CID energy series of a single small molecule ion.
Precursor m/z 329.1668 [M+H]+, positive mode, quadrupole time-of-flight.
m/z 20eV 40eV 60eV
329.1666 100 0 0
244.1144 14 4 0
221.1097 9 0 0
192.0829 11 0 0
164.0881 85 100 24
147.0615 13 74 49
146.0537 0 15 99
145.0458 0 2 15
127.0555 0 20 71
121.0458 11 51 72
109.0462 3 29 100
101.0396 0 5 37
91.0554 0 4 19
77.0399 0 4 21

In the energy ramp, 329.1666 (C19H22FN2O2+) starts as the base peak and 109.0462 (C7H6F+) ends as it.
{"fragments": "244.1144 C15H15FNO+, 192.0829 C11H11FNO+, 164.0881 C10H11FN+, 147.0615 C10H8F+, 146.0537 C10H7F+, 145.0458 C10H6F+, 121.0458 C8H6F+, 109.0462 C7H6F+", "formula": "C19H21FN2O2", "smiles": "C(=O)(NC1CC1)C(c1ccc(F)cc1)N1CCCc2occc2C1"}
